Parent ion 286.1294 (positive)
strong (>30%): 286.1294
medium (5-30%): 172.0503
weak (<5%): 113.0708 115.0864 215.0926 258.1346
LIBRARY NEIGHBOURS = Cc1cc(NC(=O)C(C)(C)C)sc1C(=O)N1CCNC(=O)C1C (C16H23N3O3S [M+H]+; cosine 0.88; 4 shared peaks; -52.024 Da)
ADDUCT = [M+H]+
CANDIDATE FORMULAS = C10H20FNO7 (-0.9 ppm), C14H15N5O2 (-1.6 ppm), C11H24FNO2S2 (-3.9 ppm); 11 CHNOPSFCl formulas within 5 ppm
FORMULA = C14H15N5O2
FRAGMENTS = 172.0503 C9H6N3O+
GROUPS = amide, lactam, pyridine, pyrazole
SMILES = O=C1CN(C(=O)c2cn[nH]c2-c2ccncc2)CCCN1
INSTRUMENT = Orbitrap ID-X
COLLISION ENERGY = NCE 20
